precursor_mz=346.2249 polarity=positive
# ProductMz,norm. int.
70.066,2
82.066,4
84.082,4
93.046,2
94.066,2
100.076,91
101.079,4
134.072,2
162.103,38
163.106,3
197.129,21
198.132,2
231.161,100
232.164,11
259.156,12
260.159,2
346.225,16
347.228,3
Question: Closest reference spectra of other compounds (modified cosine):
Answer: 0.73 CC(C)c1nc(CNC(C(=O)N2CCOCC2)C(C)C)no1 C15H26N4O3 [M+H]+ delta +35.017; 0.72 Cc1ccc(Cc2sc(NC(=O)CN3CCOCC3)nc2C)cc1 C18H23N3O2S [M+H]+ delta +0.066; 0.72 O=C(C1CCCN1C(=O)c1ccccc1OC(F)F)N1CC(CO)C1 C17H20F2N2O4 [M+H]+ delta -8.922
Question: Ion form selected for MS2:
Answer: [M+H]+
Question: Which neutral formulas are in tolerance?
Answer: C16H32N3O3P (-1.5 ppm), C18H27N5O2 (+3.3 ppm), C15H31ClF3N3 (+5.1 ppm), C13H27F4N5O (+7.1 ppm), C23H27N3 (-8.3 ppm); 17 CHNOPSFCl formulas within 10 ppm
Question: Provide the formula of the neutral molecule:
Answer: C18H27N5O2
Question: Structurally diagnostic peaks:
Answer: 100.076 = methylene-morpholinium
Question: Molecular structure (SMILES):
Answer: O=C(C1CCCN1Cc1nnc(C2CC2)n1C1CC1)N1CCOCC1
Question: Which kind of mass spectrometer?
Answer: Bruker timsTOF Pro 2
Question: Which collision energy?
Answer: stepped 20/40/60 eV
Question: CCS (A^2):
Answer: 187.4
